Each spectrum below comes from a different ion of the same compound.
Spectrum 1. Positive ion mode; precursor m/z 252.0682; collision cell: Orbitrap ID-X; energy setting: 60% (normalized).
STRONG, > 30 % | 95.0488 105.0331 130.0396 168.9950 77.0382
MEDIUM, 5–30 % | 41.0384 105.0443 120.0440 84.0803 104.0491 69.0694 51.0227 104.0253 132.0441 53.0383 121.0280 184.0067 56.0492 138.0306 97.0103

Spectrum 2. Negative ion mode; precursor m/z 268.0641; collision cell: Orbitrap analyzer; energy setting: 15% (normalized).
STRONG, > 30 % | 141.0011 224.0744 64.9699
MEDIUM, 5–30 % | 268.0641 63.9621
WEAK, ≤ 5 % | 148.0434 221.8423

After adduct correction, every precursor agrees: 269.0715 from 252.0682 as [M+H-H2O]+; 269.0714 from 268.0641 as [M-H]-.
- Formula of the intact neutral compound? C12H15NO4S
- Top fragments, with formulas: from the [M+H-H2O]+ precursor, 168.9950 C7H5O3S+, 105.0331 C7H5O+, 95.0488 C6H7O+, 77.0382 C6H5+, 41.0384 C3H5+
- SMILES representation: O=C(O)c1ccccc1S(=O)(=O)N1CCCCC1
